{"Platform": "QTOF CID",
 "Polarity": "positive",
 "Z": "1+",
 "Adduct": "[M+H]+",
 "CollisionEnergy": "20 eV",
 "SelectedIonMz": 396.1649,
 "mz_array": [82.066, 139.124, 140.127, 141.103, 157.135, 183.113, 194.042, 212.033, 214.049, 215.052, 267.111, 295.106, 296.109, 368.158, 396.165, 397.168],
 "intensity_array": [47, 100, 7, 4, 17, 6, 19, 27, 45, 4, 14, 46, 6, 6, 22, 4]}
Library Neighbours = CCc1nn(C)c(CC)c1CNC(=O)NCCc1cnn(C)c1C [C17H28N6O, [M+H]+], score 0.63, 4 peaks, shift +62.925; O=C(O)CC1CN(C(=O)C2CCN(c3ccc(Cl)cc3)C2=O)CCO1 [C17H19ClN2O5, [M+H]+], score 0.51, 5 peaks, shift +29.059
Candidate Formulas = C18H20F3N5O2 (+1.8 ppm), C15H21N7O6 (+5.8 ppm), C23H20F3N3 (-8.4 ppm), C16H22FN7O2S (+9.2 ppm); 103 CHNOPSFCl formulas within 10 ppm
Formula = C18H20F3N5O2
Fragments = 183.113 C9H15N2O2+; 157.135 C8H17N2O+; 141.103 C7H13N2O+; 139.124 C8H15N2+; 82.066 C5H8N+
Smiles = CC(=O)N(C)C1CCN(C(=O)c2cn(-c3ccccc3C(F)(F)F)nn2)CC1
